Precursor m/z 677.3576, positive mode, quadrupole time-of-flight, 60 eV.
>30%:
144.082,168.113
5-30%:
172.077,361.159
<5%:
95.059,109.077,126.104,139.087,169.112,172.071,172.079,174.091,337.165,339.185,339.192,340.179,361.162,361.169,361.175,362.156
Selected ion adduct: [2M+H]+
Based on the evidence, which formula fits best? C19H22N4O2
Identify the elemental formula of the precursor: C38H45N8O4+
Major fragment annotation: 172.077 C11H10NO+, 168.113 C8H14N3O+, 144.082 C10H10N+
Translate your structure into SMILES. Cc1nc(C2CCCN(C(=O)Cc3cn(C)c4ccccc34)C2)no1
